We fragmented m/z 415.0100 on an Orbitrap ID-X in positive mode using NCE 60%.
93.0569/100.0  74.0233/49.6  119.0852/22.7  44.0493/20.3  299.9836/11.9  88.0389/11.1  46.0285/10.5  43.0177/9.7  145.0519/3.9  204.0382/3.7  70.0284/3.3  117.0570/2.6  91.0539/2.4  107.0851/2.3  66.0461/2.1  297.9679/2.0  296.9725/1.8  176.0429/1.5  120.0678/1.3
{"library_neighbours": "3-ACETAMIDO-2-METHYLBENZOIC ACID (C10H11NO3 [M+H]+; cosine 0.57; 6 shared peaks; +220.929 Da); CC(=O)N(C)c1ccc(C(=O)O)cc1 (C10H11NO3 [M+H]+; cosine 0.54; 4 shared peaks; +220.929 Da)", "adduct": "[M+H]+", "formula": "C16H13BrF2N2O4", "smiles": "NC(CC(=O)Nc1ccc(Oc2cc(F)c(F)cc2Br)cc1)C(=O)O"}
